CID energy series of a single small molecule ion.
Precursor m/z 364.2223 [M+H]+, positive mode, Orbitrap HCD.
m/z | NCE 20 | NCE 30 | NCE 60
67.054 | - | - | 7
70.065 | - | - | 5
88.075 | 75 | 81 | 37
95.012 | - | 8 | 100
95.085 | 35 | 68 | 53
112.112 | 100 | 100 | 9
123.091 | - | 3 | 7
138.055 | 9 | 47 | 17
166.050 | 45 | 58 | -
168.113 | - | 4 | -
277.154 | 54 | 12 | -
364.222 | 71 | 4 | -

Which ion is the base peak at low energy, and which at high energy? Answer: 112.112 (C7H14N+) and 95.012 (C5H3O2+), respectively.
Fragment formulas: 277.154 C15H21N2O3+, 166.050 C8H8NO3+, 138.055 C7H8NO2+, 112.112 C7H14N+, 95.085 C7H11+, 95.012 C5H3O2+, 88.075 C4H10NO+
MolecularFormula: C19H29N3O4
Q: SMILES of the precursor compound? CC(NC(=O)c1ccoc1)C(=O)NCC1(N2CCOCC2)CCCCC1
